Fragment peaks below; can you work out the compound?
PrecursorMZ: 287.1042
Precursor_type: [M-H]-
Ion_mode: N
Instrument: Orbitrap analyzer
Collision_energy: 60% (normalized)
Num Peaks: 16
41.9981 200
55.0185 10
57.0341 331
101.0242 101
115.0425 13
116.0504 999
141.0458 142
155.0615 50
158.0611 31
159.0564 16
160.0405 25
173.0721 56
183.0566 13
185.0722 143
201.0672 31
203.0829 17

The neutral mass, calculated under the [M-H]- assumption, is 287.1042 + 1.0073 = 288.1115 Da.
There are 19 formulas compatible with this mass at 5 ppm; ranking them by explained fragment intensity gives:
C15H16N2O4 +1.6 ppm, 75%
C7H18ClFN6O3 +0.6 ppm, 64%
C10H17ClN6O2 +4.6 ppm, 56%
Best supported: C15H16N2O4, mass error +1.6 ppm, RDBE 9.
Diagnostic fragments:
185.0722 C11H9N2O-, loss of C4H6O3
173.0721 C10H9N2O-, loss of C5H6O3
141.0458 C9H5N2-, loss of C6H10O4
116.0504 C8H6N-, loss of C7H9NO4
101.0242 C4H5O3-, loss of C11H10N2O
57.0341 C3H5O-, loss of C12H10N2O3
41.9981 CNO-, loss of C14H15NO3; cyanate
Parts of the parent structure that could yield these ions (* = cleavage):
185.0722 *CCN(*)C(=O)c1cccc2cc[nH]c12
173.0721 *CN(*)C(=O)c1cccc2cc[nH]c12
116.0504 *c1cccc2cc[nH]c12
101.0242 *OCC(*)CC(=O)O
What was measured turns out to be c1ccc2cc[nH]c2c1C(=O)N1CCOCC1CC(=O)O, i.e. C15H16N2O4.
